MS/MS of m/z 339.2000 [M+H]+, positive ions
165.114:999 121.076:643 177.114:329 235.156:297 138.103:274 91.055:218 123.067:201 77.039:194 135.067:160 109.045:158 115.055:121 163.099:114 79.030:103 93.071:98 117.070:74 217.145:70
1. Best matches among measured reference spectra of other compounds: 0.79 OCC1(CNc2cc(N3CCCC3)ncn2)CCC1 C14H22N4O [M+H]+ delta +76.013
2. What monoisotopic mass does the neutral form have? 338.1918
3. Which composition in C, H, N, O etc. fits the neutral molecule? C17H24F2N4O
4. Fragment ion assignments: 235.156 C12H19N4O+; 138.103 C7H12N3+; 135.067 C6H7N4+; 123.067 C5H7N4+; 91.055 C7H7+
5. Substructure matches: alcohol, pyrrolidine, pyrimidine
6. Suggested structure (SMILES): OCC1(CNc2cc(N3CCCC3)ncn2)CC2(CC(F)(F)C2)C1
7. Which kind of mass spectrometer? Bruker timsTOF Pro 2
8. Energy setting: 60 eV
9. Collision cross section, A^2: 186.9
